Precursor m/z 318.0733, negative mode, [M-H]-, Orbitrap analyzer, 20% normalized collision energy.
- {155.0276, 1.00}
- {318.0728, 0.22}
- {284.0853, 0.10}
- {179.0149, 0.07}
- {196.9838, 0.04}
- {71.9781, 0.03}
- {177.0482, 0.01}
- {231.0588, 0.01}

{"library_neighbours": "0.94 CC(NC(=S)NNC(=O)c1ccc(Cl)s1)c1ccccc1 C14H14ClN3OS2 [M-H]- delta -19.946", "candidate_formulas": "C10H9F4N7O (+0.3 ppm), C20H11F2NO (-0.9 ppm), C15H17N3OS2 (-2.3 ppm), C10H17F3NO5P (+2.9 ppm), C7H16ClF2N7OS (+3.8 ppm); 34 CHNOPSFCl formulas within 5 ppm", "formula": "C15H17N3OS2", "fragments": "196.9838 C7H5N2OS2-; 155.0276 C6H7N2OS-; 71.9781 CN2S-", "rdbe": "9", "name": "2-[(5-methyl-3-thienyl)carbonyl]-N-(1-phenylethyl)hydrazinecarbothioamide", "smiles": "Cc1cc(C(=O)NNC(=S)NC(C)c2ccccc2)cs1"}
